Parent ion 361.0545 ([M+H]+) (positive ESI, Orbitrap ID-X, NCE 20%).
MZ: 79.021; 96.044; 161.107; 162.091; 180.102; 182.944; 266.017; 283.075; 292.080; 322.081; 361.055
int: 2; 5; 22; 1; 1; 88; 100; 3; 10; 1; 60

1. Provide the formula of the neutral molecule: C17H17BrN2O2
2. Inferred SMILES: O=C(c1ccccc1Br)N1CCC(COc2ccccn2)C1
